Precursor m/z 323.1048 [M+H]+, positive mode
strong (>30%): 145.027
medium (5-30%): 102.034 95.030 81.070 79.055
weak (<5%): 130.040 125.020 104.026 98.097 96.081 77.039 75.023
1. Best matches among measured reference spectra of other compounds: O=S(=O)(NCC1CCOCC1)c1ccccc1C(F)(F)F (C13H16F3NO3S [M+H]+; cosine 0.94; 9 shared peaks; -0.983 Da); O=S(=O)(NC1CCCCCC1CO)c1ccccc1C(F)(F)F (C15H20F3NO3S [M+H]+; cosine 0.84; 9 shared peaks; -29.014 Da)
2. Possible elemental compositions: C14H20ClFO5 (-2.5 ppm), C13H17F3N2O2S (+3.9 ppm), C13H15ClN6O2 (+9.4 ppm); 70 CHNOPSFCl formulas within 10 ppm
3. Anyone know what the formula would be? C13H17F3N2O2S
4. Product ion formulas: 145.027 C7H4F3+, 125.020 C7H3F2+, 81.070 C6H9+, 79.055 C6H7+, 77.039 C6H5+, 75.023 C6H3+
5. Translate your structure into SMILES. NCC1CCCC1NS(=O)(=O)c1ccccc1C(F)(F)F
6. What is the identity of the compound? N-[2-(aminomethyl)cyclopentyl]-2-(trifluoromethyl)benzene-1-sulfonamide
7. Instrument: Bruker timsTOF Pro 2
8. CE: 60 eV
